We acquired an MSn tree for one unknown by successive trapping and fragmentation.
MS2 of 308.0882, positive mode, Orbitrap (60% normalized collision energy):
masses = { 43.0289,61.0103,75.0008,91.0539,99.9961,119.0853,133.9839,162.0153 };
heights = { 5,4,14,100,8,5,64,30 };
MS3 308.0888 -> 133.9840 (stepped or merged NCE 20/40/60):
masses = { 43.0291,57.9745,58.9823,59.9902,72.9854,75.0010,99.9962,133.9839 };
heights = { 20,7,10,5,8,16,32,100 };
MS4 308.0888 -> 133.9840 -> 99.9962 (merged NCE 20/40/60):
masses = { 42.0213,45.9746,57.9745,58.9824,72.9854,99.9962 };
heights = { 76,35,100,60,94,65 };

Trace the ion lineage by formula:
C14H18N3OS2+ -(C12H14O)-> C2H4N3S2+ -(H2S)-> C2H2N3S+
1. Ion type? [M+H]+
2. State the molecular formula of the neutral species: C14H17N3OS2
3. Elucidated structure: CCSc1nnc(NC(=O)C(CC)c2ccccc2)s1
